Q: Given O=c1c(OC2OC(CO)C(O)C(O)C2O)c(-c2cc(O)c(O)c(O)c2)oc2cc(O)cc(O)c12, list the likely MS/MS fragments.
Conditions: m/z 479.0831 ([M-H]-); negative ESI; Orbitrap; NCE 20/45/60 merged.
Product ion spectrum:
[
124.016; 3 "C6H4O3-"
137.024; 2
151.004; 8 "C7H3O4-"
163.004; 2 "C8H3O4-"
164.011; 2 "C8H4O4-"
178.998; 7
214.027; 8
242.021; 7
243.029; 3
259.024; 7 "C13H7O6-"
270.016; 9 "C14H6O6-"
271.024; 46 "C14H7O6-"
287.019; 25 "C14H7O7-"
288.026; 2 "C14H8O7-"
316.021; 100 "C15H8O8-"
317.029; 8 "C15H9O8-"
479.082; 29 "C21H19O13-"
]
